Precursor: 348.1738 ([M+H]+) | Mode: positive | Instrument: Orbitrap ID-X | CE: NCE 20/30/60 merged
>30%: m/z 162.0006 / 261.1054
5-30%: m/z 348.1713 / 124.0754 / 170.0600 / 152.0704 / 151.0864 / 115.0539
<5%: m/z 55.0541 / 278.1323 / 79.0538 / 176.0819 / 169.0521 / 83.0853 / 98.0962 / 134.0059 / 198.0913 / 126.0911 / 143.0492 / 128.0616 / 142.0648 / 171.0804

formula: C18H25N3O2S
smiles: CC(C)C(=O)NC(=S)Nc1ccc(C(=O)N2CCCCCC2)cc1
